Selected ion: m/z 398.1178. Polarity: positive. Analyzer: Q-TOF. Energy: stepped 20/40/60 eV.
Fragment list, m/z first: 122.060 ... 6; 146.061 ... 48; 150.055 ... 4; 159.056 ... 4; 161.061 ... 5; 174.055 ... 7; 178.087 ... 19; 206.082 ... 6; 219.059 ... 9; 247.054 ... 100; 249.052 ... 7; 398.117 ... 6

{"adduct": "[M+H]+", "formula": "C20H19N3O4S", "smiles": "O=c1c2ccccc2nc(SC(C)C(=O)Nc2ccc3c(c2)OCCO3)n1C"}
